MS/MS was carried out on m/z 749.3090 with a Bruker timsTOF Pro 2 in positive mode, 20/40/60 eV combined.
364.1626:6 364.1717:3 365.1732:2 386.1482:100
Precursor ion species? [2M+Na]+
So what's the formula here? C18H22FN3O4
